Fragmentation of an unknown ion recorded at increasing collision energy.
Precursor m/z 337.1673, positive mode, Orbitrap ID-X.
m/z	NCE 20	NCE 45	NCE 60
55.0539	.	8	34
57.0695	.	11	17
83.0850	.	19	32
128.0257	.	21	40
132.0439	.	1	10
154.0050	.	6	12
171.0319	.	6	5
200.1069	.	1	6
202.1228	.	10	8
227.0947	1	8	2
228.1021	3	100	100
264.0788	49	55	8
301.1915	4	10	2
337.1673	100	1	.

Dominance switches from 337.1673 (C18H26ClN2O2+) to 228.1021 (C14H14NO2+) across the collision energy range.
1. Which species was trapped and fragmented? [M+H]+
2. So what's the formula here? C18H25ClN2O2
3. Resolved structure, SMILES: CC(C)CNC(=O)c1ccc(Cl)c(NC(=O)CC2CCCC2)c1
4. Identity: 4-chloro-3-[(cyclopentylacetyl)amino]-N-isobutylbenzamide
